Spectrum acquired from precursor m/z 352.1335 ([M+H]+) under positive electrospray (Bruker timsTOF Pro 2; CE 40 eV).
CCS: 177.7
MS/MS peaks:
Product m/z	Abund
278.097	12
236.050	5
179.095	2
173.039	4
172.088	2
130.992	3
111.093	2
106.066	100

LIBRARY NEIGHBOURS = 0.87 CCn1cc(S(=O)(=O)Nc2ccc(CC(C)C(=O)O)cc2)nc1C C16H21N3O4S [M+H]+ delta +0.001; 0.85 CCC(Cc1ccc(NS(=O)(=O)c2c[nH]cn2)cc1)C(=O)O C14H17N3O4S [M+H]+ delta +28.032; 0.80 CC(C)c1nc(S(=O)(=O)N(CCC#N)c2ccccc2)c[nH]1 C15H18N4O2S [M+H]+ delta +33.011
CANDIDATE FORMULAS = C9H18F5N7S (-0.7 ppm), C24H17NO2 (+0.8 ppm), C16H21N3O4S (+2.7 ppm), C16H24ClF2NOS (+7.7 ppm); 75 CHNOPSFCl formulas within 10 ppm
FORMULA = C16H21N3O4S
GROUPS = carboxylic acid, aniline nitrogen, sulfonamide, benzene ring, imidazole
SMILES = C(=O)(O)C(C)Cc1ccc(NS(=O)(=O)c2cn(C(C)C)cn2)cc1
